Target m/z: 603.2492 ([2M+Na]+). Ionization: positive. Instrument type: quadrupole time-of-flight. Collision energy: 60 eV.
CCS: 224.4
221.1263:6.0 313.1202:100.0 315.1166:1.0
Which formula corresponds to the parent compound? C12H22N2O4S. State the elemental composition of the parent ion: C24H44N4NaO8S2+. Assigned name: 2-[3-(3-hydroxy-3-methylpiperidin-1-yl)-3-oxopropyl]-1lambda6,2-thiazolidine-1,1-dione. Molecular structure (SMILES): C1N(C(=O)CCN2CCCS2(=O)=O)CCCC1(C)O.
